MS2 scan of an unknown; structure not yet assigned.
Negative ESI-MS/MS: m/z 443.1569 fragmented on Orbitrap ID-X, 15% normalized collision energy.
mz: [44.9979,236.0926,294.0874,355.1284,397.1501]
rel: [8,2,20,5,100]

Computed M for [M+HCOO]-: 443.1569 - 44.9982 = 398.1587
Accurate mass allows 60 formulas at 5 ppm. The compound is C20H22N4O5 (-0.8 ppm, 12 rings plus double bonds).
Annotated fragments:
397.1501 C20H21N4O5-, loss of formic acid from the adduct (CH2O2)
294.0874 C16H12N3O3-, loss of C5H11NO4
44.9979 CHO2-, loss of C20H22N4O5
Cleavage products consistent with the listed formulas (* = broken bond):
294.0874 *C(=O)Cc1ccc(OC(=O)c2ccc(N=C(N)N)cc2)cc1
The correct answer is Camostat Mesilate, C20H22N4O5, SMILES CN(C)C(=O)COC(=O)Cc1ccc(OC(=O)c2ccc(N=C(N)N)cc2)cc1.
Any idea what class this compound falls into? Depsides and depsidones
